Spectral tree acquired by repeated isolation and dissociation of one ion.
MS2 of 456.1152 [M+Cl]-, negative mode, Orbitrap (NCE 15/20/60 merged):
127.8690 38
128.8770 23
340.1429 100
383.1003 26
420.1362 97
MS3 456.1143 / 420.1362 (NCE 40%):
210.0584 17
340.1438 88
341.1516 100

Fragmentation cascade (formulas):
C23H23ClN3O3S-, minus ClH gives C23H22N3O3S-
formula: C23H23N3O3S
smiles: c1(NC(=O)c2ccc3c(c2)CCCN3S(C)(=O)=O)ccc(Cc2ccncc2)cc1
